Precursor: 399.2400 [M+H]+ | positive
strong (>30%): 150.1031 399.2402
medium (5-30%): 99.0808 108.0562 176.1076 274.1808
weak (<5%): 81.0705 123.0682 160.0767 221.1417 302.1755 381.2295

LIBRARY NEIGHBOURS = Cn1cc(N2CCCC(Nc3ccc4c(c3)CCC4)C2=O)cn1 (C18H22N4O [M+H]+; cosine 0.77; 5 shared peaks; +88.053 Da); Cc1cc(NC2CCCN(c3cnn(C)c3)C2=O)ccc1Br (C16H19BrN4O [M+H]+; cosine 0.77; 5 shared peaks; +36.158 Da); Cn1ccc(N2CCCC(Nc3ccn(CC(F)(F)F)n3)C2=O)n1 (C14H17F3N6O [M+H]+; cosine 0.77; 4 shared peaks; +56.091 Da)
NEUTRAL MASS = 398.2318
FORMULA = C22H30N4O3
GROUPS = lactam; aniline nitrogen; benzene ring; pyrazole
SMILES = Cc1ccc(NC2CCCN(c3cnn(C)c3)C2=O)cc1OCC1CCOCC1
INSTRUMENT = Bruker timsTOF Pro 2
COLLISION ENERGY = stepped 20/40/60 eV
CCS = 205.3
